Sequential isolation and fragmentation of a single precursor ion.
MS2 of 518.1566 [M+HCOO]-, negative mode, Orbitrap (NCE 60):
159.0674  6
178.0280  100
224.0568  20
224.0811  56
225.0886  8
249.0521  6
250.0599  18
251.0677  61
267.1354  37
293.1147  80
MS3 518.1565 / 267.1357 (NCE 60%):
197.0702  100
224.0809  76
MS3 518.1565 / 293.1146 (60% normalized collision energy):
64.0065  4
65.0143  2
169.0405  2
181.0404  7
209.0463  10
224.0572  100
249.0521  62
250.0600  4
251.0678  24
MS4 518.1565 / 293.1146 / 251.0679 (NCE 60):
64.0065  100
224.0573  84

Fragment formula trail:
C23H20F4N7O3-, minus C9H5F4NO3 gives C14H15N6-
Which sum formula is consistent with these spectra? C22H19F4N7O. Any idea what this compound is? AD80. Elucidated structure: CC(C)n1nc(-c2ccc(NC(=O)Nc3cc(C(F)(F)F)ccc3F)cc2)c2c(N)ncnc21.
